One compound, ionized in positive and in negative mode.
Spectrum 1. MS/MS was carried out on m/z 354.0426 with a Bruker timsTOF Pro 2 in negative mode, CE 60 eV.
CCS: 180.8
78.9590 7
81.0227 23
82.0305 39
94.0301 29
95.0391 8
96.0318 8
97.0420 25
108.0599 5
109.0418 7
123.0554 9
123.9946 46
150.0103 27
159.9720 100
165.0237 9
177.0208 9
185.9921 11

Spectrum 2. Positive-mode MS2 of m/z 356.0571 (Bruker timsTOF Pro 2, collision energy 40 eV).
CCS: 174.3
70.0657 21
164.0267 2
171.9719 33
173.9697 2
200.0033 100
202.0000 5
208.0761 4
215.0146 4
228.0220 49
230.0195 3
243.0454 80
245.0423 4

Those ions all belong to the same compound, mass 355.0499 from 354.0426 as [M-H]-, 355.0498 from 356.0571 as [M+H]+.
1. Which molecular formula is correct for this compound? C15H15Cl2N3O3
2. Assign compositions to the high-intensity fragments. from the [M+H]+ precursor, 243.0454 C11H13Cl2N2+; 215.0146 C9H9Cl2N2+; 200.0033 C9H8Cl2N+; 171.9719 C7H4Cl2N+; 70.0657 C4H8N+
3. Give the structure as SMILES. O=C(O)c1coc(CN2CCN(c3ccc(Cl)cc3Cl)CC2)n1
